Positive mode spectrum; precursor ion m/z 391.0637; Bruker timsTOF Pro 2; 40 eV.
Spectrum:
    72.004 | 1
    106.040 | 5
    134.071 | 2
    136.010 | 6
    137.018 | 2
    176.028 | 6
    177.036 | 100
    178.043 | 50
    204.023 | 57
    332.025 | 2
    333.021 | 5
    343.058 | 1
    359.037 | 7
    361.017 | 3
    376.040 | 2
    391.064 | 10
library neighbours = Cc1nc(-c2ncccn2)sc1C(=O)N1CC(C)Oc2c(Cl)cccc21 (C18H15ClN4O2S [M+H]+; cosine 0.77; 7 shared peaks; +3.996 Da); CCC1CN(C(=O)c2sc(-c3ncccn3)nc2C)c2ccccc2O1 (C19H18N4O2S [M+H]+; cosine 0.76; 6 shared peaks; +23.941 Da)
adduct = [M+H]+
formula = C17H15ClN4O3S
fragments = 359.037 C16H12ClN4O2S+, 204.023 C9H6N3OS+, 178.043 C8H8N3S+
groups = amide, methoxy, benzene ring, thiazole, pyrimidine, aryl chloride
smiles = Cc1nc(-c2ncccn2)sc1C(=O)Nc1cc(Cl)c(OC)cc1OC
